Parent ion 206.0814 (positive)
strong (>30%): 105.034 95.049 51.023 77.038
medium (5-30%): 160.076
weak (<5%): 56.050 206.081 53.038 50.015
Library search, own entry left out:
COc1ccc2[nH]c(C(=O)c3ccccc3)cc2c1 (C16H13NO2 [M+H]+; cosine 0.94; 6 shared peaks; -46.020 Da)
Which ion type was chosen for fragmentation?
[M+H]+
Formulas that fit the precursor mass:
C11H11NO3 (+1.1 ppm), C9H13F2NS (+2.2 ppm), C8H12FNO4 (-4.4 ppm)
So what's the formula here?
C11H11NO3
Main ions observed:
105.034 C7H5O+; 77.038 C6H5+; 51.023 C4H3+
Structural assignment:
O=C(O)C1CCN1C(=O)c1ccccc1
MS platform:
Orbitrap ID-X, MSn scans merged into one pseudo-MS2
Collision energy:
stepped or merged NCE 20/30/40/60
